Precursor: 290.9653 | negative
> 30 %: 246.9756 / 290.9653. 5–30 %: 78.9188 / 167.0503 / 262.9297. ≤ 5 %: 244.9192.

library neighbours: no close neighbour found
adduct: [M-H]-
formula: C13H9BrO3
precursor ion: C13H8BrO3-
diagnostic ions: 78.9188 = bromide
groups: carboxylic acid; phenol; benzene ring; aryl bromide
smiles: O=C(O)c1cc(-c2ccccc2)cc(Br)c1O
name: 3-Bromo-5-phenylsalicylic acid
instrument: Orbitrap ID-X
collision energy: 20% (normalized)
